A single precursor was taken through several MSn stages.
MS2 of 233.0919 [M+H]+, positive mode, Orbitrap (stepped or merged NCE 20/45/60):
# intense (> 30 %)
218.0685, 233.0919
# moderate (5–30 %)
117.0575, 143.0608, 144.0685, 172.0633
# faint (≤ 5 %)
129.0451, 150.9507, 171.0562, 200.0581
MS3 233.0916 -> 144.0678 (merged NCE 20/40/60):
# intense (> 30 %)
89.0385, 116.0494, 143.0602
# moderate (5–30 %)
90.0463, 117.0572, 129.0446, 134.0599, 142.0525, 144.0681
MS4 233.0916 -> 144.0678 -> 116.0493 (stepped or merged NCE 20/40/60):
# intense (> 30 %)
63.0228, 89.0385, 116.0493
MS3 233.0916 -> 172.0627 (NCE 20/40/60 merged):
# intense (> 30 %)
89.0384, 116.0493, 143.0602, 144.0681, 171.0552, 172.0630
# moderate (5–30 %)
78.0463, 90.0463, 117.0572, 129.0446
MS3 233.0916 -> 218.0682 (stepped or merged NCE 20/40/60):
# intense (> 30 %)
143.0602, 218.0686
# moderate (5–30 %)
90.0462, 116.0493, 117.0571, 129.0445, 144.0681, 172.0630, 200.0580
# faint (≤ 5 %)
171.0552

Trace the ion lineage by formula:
C12H13N2O3+ -(C3H5O3)-> C9H8N2+ -(CH2N)-> C8H6N+
C12H13N2O3+ -(C2H5O2)-> C10H8N2O+
C12H13N2O3+ -(CH3)-> C11H10N2O3+
1. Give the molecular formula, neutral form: C12H12N2O3
2. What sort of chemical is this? Organic acids and derivatives > Carboxylic acids and derivatives
3. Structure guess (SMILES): O=C(O)c1ccc2c(c1)NC(=O)C1CCCN21
